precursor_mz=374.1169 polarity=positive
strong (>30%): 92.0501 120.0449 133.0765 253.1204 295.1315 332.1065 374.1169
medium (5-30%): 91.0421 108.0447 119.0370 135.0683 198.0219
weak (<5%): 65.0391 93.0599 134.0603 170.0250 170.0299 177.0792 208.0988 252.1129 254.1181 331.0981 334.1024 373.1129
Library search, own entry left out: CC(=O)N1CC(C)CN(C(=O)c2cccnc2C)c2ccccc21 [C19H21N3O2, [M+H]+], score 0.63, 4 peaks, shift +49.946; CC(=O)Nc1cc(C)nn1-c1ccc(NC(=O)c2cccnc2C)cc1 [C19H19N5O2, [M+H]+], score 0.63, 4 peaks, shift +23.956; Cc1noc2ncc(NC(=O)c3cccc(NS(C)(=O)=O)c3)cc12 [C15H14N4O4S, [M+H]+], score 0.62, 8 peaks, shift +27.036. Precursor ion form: [M+H]+. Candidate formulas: C18H19N3O4S (0.0 ppm), C9H18F3N9S2 (+4.7 ppm), C15H29Cl2NOS2 (+7.7 ppm), C11H20FN3O10 (-9.8 ppm); 112 CHNOPSFCl formulas within 10 ppm. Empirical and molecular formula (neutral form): C18H19N3O4S. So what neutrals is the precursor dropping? C2H2O (ketene) to 332.1065. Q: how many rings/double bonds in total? 11. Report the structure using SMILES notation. CC(=O)N1CCc2cc(NC(=O)c3cccc(NS(C)(=O)=O)c3)ccc21. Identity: N-(1-acetyl-2,3-dihydro-1H-indol-5-yl)-3-methanesulfonamidobenzamide. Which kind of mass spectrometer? Bruker timsTOF Pro 2. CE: 20/40/60 eV combined. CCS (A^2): 196.6.
